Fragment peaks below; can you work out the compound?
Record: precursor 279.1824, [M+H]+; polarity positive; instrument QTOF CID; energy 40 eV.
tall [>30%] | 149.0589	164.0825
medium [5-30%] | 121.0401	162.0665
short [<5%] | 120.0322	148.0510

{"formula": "C14H22N4O2", "smiles": "CC1CN(C(=O)Nc2ccc(N(C)C)nc2)CC(C)O1"}
